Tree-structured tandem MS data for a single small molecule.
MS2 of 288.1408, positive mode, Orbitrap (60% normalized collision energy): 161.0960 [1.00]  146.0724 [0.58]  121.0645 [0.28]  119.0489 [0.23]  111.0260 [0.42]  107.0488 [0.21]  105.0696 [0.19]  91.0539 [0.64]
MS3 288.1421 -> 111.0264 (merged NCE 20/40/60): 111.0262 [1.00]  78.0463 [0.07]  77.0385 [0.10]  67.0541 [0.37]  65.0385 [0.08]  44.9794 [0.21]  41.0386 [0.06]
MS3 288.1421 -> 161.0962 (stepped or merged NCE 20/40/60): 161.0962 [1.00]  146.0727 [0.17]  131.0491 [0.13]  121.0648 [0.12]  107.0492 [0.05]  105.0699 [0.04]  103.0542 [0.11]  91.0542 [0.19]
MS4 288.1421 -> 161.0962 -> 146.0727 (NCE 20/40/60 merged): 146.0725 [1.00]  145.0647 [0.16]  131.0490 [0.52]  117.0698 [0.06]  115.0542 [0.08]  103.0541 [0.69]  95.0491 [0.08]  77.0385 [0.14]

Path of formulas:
C17H22NOS+ -(C11H15NO)-> C6H7S+
C17H22NOS+ -(C6H9NS)-> C11H13O+ -(CH3)-> C10H10O+
Precursor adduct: [M+H]+. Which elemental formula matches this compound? C17H21NOS. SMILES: COc1cccc2c1CCC(NCCc1cccs1)C2.
